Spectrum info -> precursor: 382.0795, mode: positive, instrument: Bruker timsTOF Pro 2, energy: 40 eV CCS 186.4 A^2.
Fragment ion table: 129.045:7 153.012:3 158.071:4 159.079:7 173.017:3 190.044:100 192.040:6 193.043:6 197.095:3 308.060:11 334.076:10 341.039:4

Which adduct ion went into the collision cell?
[M+H]+
Q: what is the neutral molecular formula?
C18H15N5OS2
Groups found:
aniline nitrogen; thioether; benzene ring; thiophene; pyrimidine
What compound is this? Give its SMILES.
c1ccc2c(N)nc(CSc3nc4ccsc4c(=O)n3CC=C)nc2c1
